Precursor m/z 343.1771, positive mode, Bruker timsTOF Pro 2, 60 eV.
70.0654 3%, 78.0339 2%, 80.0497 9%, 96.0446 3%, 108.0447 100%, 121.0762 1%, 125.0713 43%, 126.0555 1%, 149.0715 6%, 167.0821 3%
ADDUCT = [M+H]+
FORMULA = C18H22N4O3
FRAGMENTS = 149.0715 C8H9N2O+, 125.0713 C6H9N2O+, 108.0447 C6H6NO+, 96.0446 C5H6NO+, 80.0497 C5H6N+
SMILES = CC(=O)NCc1cc(OC2CCN(C(=O)c3[nH]ccc3C)C2)ccn1
NAME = N-[(4-{[1-(3-methyl-1H-pyrrole-2-carbonyl)pyrrolidin-3-yl]oxy}pyridin-2-yl)methyl]acetamide
